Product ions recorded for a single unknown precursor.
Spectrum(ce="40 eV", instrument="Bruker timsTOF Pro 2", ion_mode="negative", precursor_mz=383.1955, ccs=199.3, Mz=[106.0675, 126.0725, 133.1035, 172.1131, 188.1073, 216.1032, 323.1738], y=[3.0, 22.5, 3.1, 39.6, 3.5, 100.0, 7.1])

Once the [M-H]- adduct is accounted for, M = 383.1955 + 1.0073 = 384.2028 Da.
Taking C20H27F3N2O2 from the 64 candidates at 10 ppm (+0.8 ppm error, RDBE 7).
Interpretation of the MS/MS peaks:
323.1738 C18H22F3N2-, loss of C2H4O2
216.1032 C13H14NO2-, loss of C7H12F3N
188.1073 C12H14NO-, loss of C8H12F3NO
172.1131 C12H14N-, loss of C8H12F3NO2
126.0725 C7H9FN-, loss of C13H17F2NO2
Structural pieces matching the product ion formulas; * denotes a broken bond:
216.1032 *C(=O)CNC(=O)c1ccc(C(C)(C)C)cc1
188.1073 *CNC(=O)c1ccc(C(C)(C)C)cc1
Verdict: CC(C)(C)c1ccc(C(=O)NCC(=O)N2CCC(C(F)(F)F)C2(C)C)cc1 (formula C20H27F3N2O2).
